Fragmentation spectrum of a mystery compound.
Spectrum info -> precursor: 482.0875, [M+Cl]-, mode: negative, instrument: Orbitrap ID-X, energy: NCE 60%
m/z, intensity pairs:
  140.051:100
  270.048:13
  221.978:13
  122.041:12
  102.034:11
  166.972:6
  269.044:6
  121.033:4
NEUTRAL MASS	447.1184
PRECURSOR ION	C22H23Cl2FN3O2S-
FRAGMENTS	140.051 C7H7FNO-; 122.041 C7H5FN-; 102.034 C7H4N-
FORMULA	C22H23ClFN3O2S
RDBE	12
GROUPS	alcohol, urea, benzene ring, thiazole, aryl fluoride, aryl chloride
SMILES	CC(C)(C)c1nc(-c2cccc(Cl)c2)c(CNC(=O)Nc2ccc(CO)c(F)c2)s1
